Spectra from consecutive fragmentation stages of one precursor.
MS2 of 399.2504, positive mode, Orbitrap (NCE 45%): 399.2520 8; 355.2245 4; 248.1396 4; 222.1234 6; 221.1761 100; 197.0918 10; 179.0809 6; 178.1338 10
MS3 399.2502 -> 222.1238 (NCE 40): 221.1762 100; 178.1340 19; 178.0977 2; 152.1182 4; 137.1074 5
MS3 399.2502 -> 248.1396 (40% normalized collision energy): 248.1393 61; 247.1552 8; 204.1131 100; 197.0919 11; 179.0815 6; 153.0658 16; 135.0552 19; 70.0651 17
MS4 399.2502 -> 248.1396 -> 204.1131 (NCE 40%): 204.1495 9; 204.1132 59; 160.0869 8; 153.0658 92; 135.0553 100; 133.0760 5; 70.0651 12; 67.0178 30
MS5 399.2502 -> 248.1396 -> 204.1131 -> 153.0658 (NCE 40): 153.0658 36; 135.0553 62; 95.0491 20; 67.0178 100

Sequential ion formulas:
C21H31N6O2+ -(C10H15N3)-> C11H16N3O2+
C21H31N6O2+ -(C8H13N3)-> C13H18N3O2+ -(C2H4O)-> C11H14N3O+
ADDUCT: [M+H]+
FORMULA: C21H30N6O2
SMILES: Cc1cc(N2CCN(C(=O)c3n[nH]c4c3CC(C)OC4C)CC2)nc(C(C)C)n1
